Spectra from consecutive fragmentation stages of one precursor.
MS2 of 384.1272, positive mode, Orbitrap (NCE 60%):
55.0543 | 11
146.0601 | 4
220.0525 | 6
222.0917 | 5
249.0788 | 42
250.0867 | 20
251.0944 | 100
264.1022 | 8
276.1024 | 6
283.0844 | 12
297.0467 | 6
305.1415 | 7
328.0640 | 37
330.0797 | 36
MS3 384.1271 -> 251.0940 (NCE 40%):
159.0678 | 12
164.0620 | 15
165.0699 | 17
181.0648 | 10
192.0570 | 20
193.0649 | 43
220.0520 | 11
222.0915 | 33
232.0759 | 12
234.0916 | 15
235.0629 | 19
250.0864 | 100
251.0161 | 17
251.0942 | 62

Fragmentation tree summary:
C21H22NO4S+ -(C5H9O2S)-> C16H13NO2+
Adduct: [M+H]+. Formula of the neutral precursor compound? C21H21NO4S. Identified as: Trotabresib. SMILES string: Cn1cc(-c2cc(S(C)(=O)=O)ccc2OCC2CC2)c2ccccc2c1=O.
